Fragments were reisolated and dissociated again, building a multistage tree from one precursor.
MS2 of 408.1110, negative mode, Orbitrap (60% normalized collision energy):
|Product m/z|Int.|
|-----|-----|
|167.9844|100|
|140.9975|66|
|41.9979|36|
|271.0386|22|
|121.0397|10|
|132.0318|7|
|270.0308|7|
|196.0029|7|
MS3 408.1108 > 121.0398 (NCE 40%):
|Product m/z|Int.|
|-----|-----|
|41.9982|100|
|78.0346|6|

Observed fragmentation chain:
C22H19ClN3O3- -(C16H14ClNO2)-> C6H5N2O-
Question: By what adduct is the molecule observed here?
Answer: [M-H]-
Question: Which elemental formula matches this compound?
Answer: C22H20ClN3O3
Question: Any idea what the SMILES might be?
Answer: COc1ccc(NC(=O)C(Cc2ccccc2)NC(=O)c2cccnc2)cc1Cl
